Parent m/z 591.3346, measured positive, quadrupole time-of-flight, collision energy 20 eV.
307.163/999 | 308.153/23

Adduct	[2M+Na]+
Formula	C14H24N2O4
Rdbe	4
